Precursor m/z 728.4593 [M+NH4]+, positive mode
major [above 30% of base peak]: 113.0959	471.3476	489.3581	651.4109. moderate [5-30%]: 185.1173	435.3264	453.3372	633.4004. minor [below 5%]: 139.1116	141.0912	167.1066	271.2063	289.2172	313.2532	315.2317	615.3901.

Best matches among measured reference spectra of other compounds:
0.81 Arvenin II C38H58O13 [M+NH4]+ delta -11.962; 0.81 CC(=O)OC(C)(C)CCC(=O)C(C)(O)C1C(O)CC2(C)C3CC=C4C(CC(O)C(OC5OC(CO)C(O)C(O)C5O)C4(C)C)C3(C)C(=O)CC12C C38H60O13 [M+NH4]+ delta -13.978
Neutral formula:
C38H62O12
The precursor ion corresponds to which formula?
C38H66NO12+
What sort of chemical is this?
Steroidal glycosides
SMILES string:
CC(=O)OC1CC2(C)C3CC=C4C(CC(OC5OC(CO)C(O)C(O)C5O)C(O)C4(C)C)C3(C)CCC2(C)C1C(C)(O)C(=O)CCC(C)(C)O
Which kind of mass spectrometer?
Orbitrap ID-X
Which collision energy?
15% (normalized)
